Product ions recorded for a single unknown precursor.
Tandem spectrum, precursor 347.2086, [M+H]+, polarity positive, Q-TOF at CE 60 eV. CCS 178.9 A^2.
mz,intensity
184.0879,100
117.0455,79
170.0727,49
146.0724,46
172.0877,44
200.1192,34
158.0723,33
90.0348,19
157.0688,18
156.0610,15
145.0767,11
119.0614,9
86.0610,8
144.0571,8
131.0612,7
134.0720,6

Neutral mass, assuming [M+H]+: 347.2086 - 1.0073 = 346.2013 Da.
26 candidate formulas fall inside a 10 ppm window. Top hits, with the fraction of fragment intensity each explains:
C18H26N4O3 +2.4 ppm, 93%
C16H23FN8 -4.8 ppm, 91%
C18H26F4N2 -5.5 ppm, 61%
Peak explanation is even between C18H26N4O3 and C16H23FN8. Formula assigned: C18H26N4O3 (+2.4 ppm, RDBE 8).
Working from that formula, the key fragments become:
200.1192 C12H14N3+, loss of C6H13NO3
184.0879 C11H10N3+, loss of C7H17NO3
172.0877 C10H10N3+, loss of C8H17NO3
170.0727 C10H8N3+, loss of C8H19NO3
158.0723 C9H8N3+, loss of C9H19NO3
146.0724 C8H8N3+, loss of C10H19NO3
145.0767 C9H9N2+, loss of C9H18N2O3
117.0455 C7H5N2+, loss of C11H22N2O3
90.0348 C6H4N+, loss of C12H23N3O3
Taken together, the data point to C(OCC(=O)N(C)C)C1CN(c2ccc(C)c(C#N)n2)CC(C)(C)O1 (C18H26N4O3).
